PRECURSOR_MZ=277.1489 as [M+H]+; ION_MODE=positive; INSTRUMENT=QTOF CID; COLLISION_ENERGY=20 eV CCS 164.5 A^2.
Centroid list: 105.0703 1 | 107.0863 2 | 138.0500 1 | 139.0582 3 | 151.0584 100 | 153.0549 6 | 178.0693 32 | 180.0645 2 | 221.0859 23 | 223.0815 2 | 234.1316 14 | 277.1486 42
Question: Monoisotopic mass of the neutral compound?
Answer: 276.1409
Question: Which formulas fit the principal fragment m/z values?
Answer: 221.0859 C10H13N4S+, 151.0584 C9H11S+
Question: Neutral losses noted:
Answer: C4H8 (butene) to 221.0859
Question: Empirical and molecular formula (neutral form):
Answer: C14H20N4S
Question: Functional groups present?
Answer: thioether, benzene ring
Question: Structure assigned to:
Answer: 1-butyl-5-{[(3,4-dimethylphenyl)sulfanyl]methyl}-1H-1,2,3,4-tetrazole
Question: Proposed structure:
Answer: CCCCn1nnnc1CSc1ccc(C)c(C)c1
